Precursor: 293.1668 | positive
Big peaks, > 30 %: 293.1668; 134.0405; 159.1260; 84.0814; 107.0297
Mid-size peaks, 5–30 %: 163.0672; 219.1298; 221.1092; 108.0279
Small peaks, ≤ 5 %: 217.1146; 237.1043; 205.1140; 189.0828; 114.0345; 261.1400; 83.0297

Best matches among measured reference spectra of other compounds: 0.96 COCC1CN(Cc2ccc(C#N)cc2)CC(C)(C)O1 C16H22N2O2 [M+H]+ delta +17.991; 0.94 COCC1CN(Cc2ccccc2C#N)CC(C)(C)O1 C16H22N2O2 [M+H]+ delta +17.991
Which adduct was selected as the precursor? [M+H]+
Which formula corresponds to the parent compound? C16H21FN2O2
What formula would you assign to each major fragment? 221.1092 C12H14FN2O+, 219.1298 C13H16FN2+, 217.1146 C13H14FN2+, 163.0672 C9H8FN2+, 159.1260 C8H17NO2+, 134.0405 C8H5FN+, 107.0297 C7H4F+, 84.0814 C5H10N+
Annotation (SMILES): COCC1CN(Cc2ccc(C#N)c(F)c2)CC(C)(C)O1
Instrument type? Bruker timsTOF Pro 2
Energy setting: stepped 20/40/60 eV
CCS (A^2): 175.0
